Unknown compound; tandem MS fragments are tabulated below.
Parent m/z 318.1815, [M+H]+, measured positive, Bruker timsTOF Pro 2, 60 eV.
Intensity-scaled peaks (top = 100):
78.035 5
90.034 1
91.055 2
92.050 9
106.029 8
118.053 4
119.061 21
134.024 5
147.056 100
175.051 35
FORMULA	C17H23N3O3
SMILES	COCC1CCCCN(C(=O)c2cn(C)nc2-c2ccoc2)C1
